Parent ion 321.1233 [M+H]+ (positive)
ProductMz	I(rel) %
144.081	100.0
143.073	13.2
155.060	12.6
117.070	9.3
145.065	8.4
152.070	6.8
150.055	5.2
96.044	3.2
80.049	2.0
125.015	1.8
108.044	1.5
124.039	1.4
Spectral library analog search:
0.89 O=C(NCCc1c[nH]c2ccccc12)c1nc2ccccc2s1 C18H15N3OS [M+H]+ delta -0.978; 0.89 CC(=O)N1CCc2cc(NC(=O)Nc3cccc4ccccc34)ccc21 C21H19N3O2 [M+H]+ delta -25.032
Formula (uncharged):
C19H16N2O3
Determine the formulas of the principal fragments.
155.060 C10H7N2+; 152.070 C8H10NO2+; 150.055 C8H8NO2+; 144.081 C10H10N+; 143.073 C10H9N+
Report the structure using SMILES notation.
O=C(Nc1ccc2c(c1)OCCO2)Nc1cccc2ccccc12
MS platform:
Orbitrap ID-X
Collision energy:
NCE 60%
